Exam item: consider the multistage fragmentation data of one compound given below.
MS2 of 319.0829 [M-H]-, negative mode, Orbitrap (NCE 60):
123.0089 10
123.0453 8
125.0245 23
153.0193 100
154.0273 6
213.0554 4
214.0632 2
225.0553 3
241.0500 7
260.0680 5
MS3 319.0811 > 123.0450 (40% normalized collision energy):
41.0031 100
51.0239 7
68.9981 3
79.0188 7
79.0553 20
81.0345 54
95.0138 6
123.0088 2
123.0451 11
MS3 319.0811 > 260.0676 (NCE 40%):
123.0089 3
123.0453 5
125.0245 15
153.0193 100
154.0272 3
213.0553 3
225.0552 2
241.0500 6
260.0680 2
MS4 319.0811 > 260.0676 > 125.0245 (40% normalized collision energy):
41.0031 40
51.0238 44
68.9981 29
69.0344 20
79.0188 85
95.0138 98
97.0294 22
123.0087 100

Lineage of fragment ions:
C16H15O7- -(C9H8O5)-> C7H7O2-
C16H15O7- -(C2H3O2)-> C14H12O5- -(C8H7O2)-> C6H5O3-
Q: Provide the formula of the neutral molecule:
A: C16H16O7
Q: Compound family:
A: Benzenoids > Benzene and substituted derivatives > Diphenylethers
Q: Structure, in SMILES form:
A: COc1cc(O)c(Oc2cc(C)cc(O)c2C(=O)O)c(CO)c1
Q: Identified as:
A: barceloneic acid A
